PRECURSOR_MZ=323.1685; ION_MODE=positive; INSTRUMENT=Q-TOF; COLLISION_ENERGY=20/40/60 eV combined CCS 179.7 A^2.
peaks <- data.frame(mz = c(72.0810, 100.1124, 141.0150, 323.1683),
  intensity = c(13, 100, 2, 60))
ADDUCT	[M+H]+
NEUTRAL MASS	322.1605
CANDIDATE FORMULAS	C16H20F2N4O (+2.2 ppm), C16H23FN4S (-4.7 ppm), C13H27ClN4OS (+5.6 ppm), C9H17F3N10 (+7.0 ppm), C13H24F2N4OS (-8.3 ppm); 29 CHNOPSFCl formulas within 10 ppm
FORMULA	C16H20F2N4O
FRAGMENTS	100.1124 C6H14N+; 72.0810 C4H10N+
GROUPS	amide; tertiary amine; benzene ring; pyrazole; aryl fluoride
SMILES	CCN(CC)CCn1cc(NC(=O)c2c(F)cccc2F)cn1
